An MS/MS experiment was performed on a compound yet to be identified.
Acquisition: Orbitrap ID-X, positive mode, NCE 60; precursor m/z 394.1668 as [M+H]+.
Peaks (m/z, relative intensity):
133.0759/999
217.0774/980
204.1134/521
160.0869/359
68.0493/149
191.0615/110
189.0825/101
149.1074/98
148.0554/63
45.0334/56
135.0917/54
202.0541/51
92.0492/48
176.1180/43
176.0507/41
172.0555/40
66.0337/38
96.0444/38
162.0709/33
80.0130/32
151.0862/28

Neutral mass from [M+H]+: 394.1668 - 1.0073 = 393.1595 Da.
Elemental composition C21H20FN5O2 (-1.5 ppm, RDBE 14), picked from 54 formulas within 5 ppm.
Fragment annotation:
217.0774 C12H10FN2O+, loss of C9H11N3O
204.1134 C11H14N3O+, loss of C10H7FN2O
191.0615 C10H8FN2O+, loss of C11H13N3O
189.0825 C11H10FN2+, loss of C10H11N3O2
160.0869 C9H10N3+, loss of C12H11FN2O2
135.0917 C8H11N2+, loss of C13H10FN3O2
133.0759 C8H9N2+, loss of C13H12FN3O2
Portions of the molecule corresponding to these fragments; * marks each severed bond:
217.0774 *CCn1nc(-c2ccc(F)cc2)ccc1=O
204.1134 *CCNC(=O)c1cc(C)nc(C2CC2)n1
191.0615 *n1nc(-c2ccc(F)cc2)ccc1=O
135.0917 *c1cc(C)nc(C2CC2)n1
Confirmed: Cc1cc(C(=O)NCCn2nc(-c3ccc(F)cc3)ccc2=O)nc(C2CC2)n1 (C21H20FN5O2).
